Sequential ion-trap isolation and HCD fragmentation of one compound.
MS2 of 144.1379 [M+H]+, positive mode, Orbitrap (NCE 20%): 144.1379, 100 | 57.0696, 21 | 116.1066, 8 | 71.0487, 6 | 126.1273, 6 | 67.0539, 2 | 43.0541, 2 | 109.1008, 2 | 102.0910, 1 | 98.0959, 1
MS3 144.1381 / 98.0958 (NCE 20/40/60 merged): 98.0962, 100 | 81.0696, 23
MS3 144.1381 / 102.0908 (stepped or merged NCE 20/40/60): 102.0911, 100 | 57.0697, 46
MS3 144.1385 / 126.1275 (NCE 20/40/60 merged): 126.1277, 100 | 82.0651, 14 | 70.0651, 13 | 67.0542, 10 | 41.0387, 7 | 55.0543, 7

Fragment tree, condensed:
C8H18NO+, minus C2H6O gives C6H12N+
C8H18NO+, minus C3H6 gives C5H12NO+
C8H18NO+, minus H2O gives C8H16N+
1. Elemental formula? C8H17NO
2. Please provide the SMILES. CCCC(CCC)C(N)=O
3. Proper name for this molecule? Valpromide
